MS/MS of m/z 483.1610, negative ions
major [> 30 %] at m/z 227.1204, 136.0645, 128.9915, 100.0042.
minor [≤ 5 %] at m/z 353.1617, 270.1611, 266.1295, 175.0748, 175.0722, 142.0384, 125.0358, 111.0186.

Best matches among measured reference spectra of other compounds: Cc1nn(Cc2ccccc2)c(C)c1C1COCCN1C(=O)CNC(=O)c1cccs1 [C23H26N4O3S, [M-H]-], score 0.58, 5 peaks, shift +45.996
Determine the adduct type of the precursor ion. [M-H]-
Monoisotopic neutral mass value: 484.1677
Possible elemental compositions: C25H26ClFN4O3 (+1.1 ppm), C18H36F3O5PS2 (-2.3 ppm), C14H33N2O14P (+2.8 ppm), C19H27ClFN8O2P (+3.2 ppm), C15H30Cl2N10O2S (+6.6 ppm); 357 CHNOPSFCl formulas within 10 ppm
Give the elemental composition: C25H26ClFN4O3
MS2 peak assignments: 128.9915 C6H3ClF-; 111.0186 C4H3N2O2-
Connectivity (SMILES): Cc1nn(Cc2ccccc2)c(C)c1C1COCCN1C(=O)CNC(=O)c1c(F)cccc1Cl
Which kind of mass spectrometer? Bruker timsTOF Pro 2
Energy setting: 40 eV
Collision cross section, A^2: 211.3
